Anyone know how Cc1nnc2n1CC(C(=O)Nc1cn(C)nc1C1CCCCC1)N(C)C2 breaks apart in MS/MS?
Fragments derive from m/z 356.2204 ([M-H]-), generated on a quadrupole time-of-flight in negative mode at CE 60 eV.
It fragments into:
95.0484 / 100; 151.0991 / 57; 107.0375 / 55; 261.1735 / 43
Ion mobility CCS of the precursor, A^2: 217.2
